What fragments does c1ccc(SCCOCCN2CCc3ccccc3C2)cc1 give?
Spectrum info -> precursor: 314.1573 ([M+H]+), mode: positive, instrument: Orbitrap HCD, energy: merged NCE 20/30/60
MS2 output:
58.995	7
91.054	6
109.010	53
117.070	9
135.026	34
137.042	100
160.112	42
314.157	100
